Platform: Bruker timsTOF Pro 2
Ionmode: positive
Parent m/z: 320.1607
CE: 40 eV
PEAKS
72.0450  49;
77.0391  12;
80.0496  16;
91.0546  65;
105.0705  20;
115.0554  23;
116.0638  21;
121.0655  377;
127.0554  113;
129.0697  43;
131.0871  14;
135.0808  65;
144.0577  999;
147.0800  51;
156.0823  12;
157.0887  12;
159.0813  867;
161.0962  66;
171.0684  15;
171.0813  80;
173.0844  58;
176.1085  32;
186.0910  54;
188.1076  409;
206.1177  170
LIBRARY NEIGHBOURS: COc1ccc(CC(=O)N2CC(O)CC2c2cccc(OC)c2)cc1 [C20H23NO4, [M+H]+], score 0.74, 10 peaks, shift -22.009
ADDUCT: [M+H]+
CANDIDATE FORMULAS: C8H23ClFN7O3 (-0.2 ppm), C16H21N3O4 (+0.7 ppm), C13H25ClF3NO2 (+2.6 ppm), C14H18FN7O (-7.1 ppm), C14H20F3N3O2 (+8.3 ppm); 31 CHNOPSFCl formulas within 10 ppm
FORMULA: C16H21N3O4
SMILES: COCc1noc(CN2CC(O)CC2c2cccc(OC)c2)n1
